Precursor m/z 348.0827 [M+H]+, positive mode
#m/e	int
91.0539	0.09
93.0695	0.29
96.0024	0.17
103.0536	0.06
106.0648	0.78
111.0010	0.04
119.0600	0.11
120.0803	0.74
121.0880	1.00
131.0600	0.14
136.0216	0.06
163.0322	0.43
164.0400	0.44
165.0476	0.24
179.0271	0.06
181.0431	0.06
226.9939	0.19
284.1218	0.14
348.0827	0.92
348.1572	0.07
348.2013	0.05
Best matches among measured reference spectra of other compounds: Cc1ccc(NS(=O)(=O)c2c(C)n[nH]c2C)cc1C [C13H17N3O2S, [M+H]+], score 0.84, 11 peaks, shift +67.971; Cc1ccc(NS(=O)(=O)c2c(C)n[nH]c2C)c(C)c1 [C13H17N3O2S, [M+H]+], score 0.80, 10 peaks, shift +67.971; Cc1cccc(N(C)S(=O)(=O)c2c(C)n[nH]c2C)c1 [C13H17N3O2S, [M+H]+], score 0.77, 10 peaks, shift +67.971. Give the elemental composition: C16H17N3O2S2. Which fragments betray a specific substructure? 91.0539 = benzyl/tropylium. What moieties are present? aniline nitrogen; sulfonamide; benzene ring; thiophene; pyrazole. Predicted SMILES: Cc1sc(-c2ccn[nH]2)cc1S(=O)(=O)Nc1ccc(CC)cc1. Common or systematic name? N-(4-ethylphenyl)-2-methyl-5-(1H-pyrazol-5-yl)thiophene-3-sulfonamide. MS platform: Orbitrap ID-X. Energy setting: NCE 20/30/60 merged.
